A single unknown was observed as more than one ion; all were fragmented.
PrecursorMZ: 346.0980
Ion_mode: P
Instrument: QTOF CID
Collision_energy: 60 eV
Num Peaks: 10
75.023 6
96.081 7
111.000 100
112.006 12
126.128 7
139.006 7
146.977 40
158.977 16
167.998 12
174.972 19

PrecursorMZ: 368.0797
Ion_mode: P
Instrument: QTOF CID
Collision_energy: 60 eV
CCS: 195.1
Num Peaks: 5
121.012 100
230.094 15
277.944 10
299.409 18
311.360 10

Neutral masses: 345.0907 from 346.0980 as [M+H]+; 345.0905 from 368.0797 as [M+Na]+.
Formula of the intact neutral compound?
C16H21Cl2NO3
Fragment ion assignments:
from the [M+H]+ precursor, 174.972 C7H5Cl2O+, 158.977 C7H5Cl2+, 146.977 C6H5Cl2+, 111.000 C6H4Cl+, 96.081 C6H10N+
Give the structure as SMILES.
CCCC1(CO)CCN(C(C(=O)O)c2ccc(Cl)c(Cl)c2)C1
